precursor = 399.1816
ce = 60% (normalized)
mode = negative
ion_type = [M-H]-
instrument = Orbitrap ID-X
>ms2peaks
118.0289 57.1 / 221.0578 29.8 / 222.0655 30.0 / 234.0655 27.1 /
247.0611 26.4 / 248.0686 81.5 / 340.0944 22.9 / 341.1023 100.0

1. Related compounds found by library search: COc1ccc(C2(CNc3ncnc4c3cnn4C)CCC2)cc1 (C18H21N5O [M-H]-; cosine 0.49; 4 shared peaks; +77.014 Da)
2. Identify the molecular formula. C24H24N4O2
3. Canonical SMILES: CCOc1ccc(Nc2nc3ccccc3nc2Nc2ccc(OCC)cc2)cc1
